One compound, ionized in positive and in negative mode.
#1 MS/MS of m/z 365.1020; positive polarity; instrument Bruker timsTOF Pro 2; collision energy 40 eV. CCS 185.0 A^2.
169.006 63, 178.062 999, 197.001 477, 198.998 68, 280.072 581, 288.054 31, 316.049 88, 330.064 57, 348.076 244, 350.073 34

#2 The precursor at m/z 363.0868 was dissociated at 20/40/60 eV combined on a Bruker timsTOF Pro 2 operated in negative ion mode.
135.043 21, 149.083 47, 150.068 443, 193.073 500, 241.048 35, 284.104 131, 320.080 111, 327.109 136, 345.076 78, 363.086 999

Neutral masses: 364.0947 from 365.1020 as [M+H]+, 364.0941 from 363.0868 as [M-H]-.
1. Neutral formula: C16H17ClN4O4
2. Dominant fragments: from the [M+H]+ precursor, 348.076 C16H15ClN3O4+, 316.049 C15H11ClN3O3+, 280.072 C15H10N3O3+, 197.001 C9H6ClO3+, 178.062 C8H8N3O2+
3. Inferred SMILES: COC(=O)c1ccc(Cl)c(C(=O)Nc2c(C(C)C)n[nH]c2C(N)=O)c1
